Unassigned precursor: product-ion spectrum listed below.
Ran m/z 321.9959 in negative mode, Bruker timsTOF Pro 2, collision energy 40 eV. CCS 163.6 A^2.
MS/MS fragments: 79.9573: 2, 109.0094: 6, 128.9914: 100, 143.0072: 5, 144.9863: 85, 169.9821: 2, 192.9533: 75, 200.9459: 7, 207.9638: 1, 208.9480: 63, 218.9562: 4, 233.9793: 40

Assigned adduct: [M-H]-. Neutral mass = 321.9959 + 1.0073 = 323.0032 Da.
Elemental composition C11H11ClFNO5S (+0.4 ppm, RDBE 6), picked from 82 formulas within 10 ppm.
Key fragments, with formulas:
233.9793 C8H6ClFNO2S-, loss of C3H4O3
200.9459 C7HClFNOS-, loss of C4H9O4
192.9533 C6H3ClFO2S-, loss of C5H7NO3
128.9914 C6H3ClF-, loss of C5H7NO5S
Bond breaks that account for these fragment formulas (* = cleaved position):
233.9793 *CCN(*)S(=O)(=O)c1ccc(F)c(Cl)c1
192.9533 *S(=O)(=O)c1ccc(F)c(Cl)c1
128.9914 *c1ccc(F)c(Cl)c1
Everything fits C1COCC(C(=O)O)N1S(=O)(=O)c1ccc(F)c(Cl)c1, a C11H11ClFNO5S molecule.
